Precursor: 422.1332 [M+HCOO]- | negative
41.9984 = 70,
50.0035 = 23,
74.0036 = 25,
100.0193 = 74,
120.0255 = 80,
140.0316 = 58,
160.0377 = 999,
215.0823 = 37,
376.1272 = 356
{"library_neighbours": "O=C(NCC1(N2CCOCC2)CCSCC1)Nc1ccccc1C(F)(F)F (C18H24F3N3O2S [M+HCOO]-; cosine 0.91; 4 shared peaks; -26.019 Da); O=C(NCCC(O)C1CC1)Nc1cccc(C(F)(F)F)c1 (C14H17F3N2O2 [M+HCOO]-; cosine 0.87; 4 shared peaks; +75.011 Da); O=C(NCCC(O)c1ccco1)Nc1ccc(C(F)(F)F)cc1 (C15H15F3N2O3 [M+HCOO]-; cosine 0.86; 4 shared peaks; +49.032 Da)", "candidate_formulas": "C19H18F3N3O2 (-0.3 ppm), C14H24N3O7P (-0.5 ppm), C18H29Cl2NOS (+0.8 ppm), C13H24Cl2F3N5 (-2.9 ppm); 51 CHNOPSFCl formulas within 5 ppm", "formula": "C19H18F3N3O2", "diagnostic_ions": "41.9984 = cyanate", "groups": "lactam, urea, benzene ring, trifluoromethyl", "smiles": "O=C(NCC1CC(=O)N(c2ccccc2)C1)Nc1ccccc1C(F)(F)F", "instrument": "Orbitrap ID-X, MSn scans merged into one pseudo-MS2", "collision_energy": "NCE 15/20/40/60 merged"}
